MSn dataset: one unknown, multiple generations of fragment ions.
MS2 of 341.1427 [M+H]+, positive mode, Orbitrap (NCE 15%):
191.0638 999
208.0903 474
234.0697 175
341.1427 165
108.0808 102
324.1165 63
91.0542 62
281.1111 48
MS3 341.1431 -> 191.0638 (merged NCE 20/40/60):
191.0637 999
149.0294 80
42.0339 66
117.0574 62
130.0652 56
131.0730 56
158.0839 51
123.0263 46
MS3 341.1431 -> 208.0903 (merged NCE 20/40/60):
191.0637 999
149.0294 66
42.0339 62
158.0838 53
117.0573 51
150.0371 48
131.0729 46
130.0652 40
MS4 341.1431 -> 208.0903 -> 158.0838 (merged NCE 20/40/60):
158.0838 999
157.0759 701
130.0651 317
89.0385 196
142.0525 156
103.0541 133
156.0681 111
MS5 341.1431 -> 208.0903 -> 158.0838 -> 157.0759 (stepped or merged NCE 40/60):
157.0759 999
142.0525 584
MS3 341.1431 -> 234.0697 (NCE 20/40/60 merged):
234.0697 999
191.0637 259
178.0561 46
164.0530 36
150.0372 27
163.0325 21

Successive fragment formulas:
C18H21N4OS+ -(C8H10N2O)-> C10H11N2S+
C18H21N4OS+ -(C8H7NO)-> C10H14N3S+ -(H4NS)-> C10H10N2+ -(H)-> C10H9N2+
C18H21N4OS+ -(C7H9N)-> C11H12N3OS+
Predicted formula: C18H20N4OS. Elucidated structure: c1c(-c2ccc(CCNC(=O)NCc3ccccc3)s2)cnn1C.
